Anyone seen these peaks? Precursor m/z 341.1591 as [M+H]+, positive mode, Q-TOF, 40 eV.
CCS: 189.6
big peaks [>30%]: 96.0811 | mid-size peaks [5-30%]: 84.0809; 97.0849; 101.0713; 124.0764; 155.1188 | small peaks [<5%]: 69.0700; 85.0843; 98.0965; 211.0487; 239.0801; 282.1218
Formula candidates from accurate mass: C16H19F3N4O (+2.1 ppm), C11H26ClN6O2P (-7.4 ppm), C15H21FN4O4 (-8.4 ppm); 50 CHNOPSFCl formulas within 10 ppm
Top-ranked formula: C16H19F3N4O
Exercise: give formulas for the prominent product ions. 101.0713 C4H9N2O+, 96.0811 C6H10N+, 84.0809 C5H10N+
Precursor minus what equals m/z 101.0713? C12H11F3N2
Which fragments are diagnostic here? 84.0809 = tetrahydropyridinium (piperidine type)
Which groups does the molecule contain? amide, tertiary amine, aniline nitrogen, nitrile, benzene ring, piperidine, trifluoromethyl
Structure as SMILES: CNC(=O)CN1CCC(Nc2ccc(C#N)c(C(F)(F)F)c2)CC1
